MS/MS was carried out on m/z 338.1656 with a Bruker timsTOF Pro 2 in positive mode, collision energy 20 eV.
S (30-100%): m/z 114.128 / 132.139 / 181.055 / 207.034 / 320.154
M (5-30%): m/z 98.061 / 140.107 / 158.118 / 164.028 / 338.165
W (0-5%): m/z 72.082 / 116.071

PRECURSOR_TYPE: [M+H]+
Formula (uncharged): C15H23N5O2S
Structure, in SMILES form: CC(C)N(CC(C)(C)O)C(=O)NCc1nc(-c2cccs2)n[nH]1
